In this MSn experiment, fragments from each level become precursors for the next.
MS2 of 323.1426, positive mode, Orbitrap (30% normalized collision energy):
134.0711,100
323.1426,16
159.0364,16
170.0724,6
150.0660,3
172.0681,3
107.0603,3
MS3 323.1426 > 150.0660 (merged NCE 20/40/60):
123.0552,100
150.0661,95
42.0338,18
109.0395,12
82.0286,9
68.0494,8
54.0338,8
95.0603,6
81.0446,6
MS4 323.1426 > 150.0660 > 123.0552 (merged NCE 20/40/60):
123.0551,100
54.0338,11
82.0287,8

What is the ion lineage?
C14H17F2N6O+ -(C7H9F2N3)-> C7H8N3O+ -(CHN)-> C6H7N2O+
ADDUCT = [M+H]+
FORMULA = C14H16F2N6O
SMILES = CN(C(=O)c1cn(C)nc1C(F)F)C1CN(c2cnccn2)C1
